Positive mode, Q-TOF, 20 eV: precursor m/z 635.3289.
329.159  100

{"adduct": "[2M+Na]+", "formula": "C15H22N4O3", "precursor_ion": "C30H44N8NaO6+", "fragments": "329.159 C15H22N4NaO3+"}
